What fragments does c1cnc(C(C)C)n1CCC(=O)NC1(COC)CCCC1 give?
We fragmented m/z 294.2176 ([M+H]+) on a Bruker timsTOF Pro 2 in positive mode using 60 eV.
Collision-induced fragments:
Mass | Height | Annotation
69.045 | 5.2 | C3H5N2+
72.045 | 31.3 | C3H6NO+
77.039 | 16.9 | C6H5+
79.055 | 63.8 | C6H7+
81.070 | 100.0 | C6H9+
95.061 | 25.6 | C5H7N2+
96.068 | 25.5 | C5H8N2+
111.092 | 48.8 | C6H11N2+
123.092 | 6.5 | C7H11N2+
CCS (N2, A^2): 174.5
